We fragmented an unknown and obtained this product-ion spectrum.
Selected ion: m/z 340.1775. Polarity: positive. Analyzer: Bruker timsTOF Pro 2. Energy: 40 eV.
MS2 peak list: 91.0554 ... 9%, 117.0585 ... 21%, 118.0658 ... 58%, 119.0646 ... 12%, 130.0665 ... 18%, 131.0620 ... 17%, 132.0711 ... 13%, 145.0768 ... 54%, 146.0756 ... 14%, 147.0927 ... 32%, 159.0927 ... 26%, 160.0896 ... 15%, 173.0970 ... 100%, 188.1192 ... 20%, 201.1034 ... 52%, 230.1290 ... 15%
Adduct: [M+H]+. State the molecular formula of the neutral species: C18H21N5O2. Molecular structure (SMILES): c1(C2CC2)noc(CNC2CC(=O)N(C3CC3)C2c2cccnc2)n1. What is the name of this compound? (4R,5S)-1-cyclopropyl-4-{[(3-cyclopropyl-1,2,4-oxadiazol-5-yl)methyl]amino}-5-(pyridin-3-yl)pyrrolidin-2-one.
